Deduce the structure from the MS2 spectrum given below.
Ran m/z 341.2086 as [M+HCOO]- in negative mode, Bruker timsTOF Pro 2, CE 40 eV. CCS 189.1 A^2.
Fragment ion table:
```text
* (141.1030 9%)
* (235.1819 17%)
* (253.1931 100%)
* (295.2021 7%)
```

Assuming [M+HCOO]-, subtracting the adduct gives 341.2086 - 44.9982 = 296.2104 Da for the neutral.
formula_candidates=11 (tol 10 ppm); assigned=C16H28N2O3; error=+1.4 ppm; rdbe=4
Taking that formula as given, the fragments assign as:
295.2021 C16H27N2O3-, loss of formic acid from the adduct (CH2O2)
253.1931 C14H25N2O2-, loss of C3H4O3
235.1819 C14H23N2O-, loss of C3H6O4
141.1030 C7H13N2O-, loss of C10H16O4
Substructures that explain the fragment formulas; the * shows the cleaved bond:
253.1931 *NC(CC1CCC1)C(=O)NC1CCC(CO)CC1
235.1819 *CC1CCC(NC(=O)C(CC2CCC2)N*)CC1
141.1030 *NC(=O)C(CC1CCC1)N*
Conclusion: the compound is CC(=O)NC(CC1CCC1)C(=O)NC1CCC(CO)CC1, formula C16H28N2O3.
